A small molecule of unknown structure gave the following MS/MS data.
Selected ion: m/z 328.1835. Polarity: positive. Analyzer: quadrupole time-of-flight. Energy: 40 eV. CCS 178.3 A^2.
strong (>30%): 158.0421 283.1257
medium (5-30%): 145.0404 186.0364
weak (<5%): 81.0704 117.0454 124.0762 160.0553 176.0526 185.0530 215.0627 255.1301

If [M+H]+ is correct, the neutral compound is 328.1835 - 1.0073 = 327.1762 Da.
A 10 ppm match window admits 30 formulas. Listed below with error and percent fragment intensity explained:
C9H23F2N9S -0.9 ppm, 97%
C16H23F2N3O2 +1.2 ppm, 99%
C11H21N9O3 -1.6 ppm, 92%
C11H24ClF2N7 +3.8 ppm, 95%
Scoring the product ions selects C16H23F2N3O2 (mass error +1.2 ppm, RDBE 6).
Fragments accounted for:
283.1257 C14H17F2N2O2+, loss of dimethylamine or ethylamine (C2H7N)
255.1301 C13H17F2N2O+, loss of C3H7NO
186.0364 C8H6F2NO2+, loss of C8H18N2
158.0421 C7H6F2NO+, loss of C9H18N2O
Observed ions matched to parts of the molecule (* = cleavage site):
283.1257 *CC1CCCCN1C(=O)c1cc(OCC(F)F)ccn1
186.0364 *C(=O)c1cc(OCC(F)F)ccn1
158.0421 *c1cc(OCC(F)F)ccn1
Everything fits CN(C)CC1CCCCN1C(=O)c1cc(OCC(F)F)ccn1, a C16H23F2N3O2 molecule.
